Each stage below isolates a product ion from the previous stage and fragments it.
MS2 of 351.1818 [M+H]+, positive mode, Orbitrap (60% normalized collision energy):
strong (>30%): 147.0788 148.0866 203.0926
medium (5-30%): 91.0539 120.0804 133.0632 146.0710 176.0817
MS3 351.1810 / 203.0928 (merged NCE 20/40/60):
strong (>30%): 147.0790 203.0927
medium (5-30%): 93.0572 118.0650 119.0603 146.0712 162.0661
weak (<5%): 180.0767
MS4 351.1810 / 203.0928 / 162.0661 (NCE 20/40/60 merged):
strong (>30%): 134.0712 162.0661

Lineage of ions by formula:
C20H23N4O2+, minus C10H12O gives C10H11N4O+, minus C2H3N gives C8H8N3O+
Formula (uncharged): C20H22N4O2. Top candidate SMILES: c1(C(=O)N2CCC(CO)(c3ccccc3)C2)cc(C)nc2n[nH]c(C)c12.
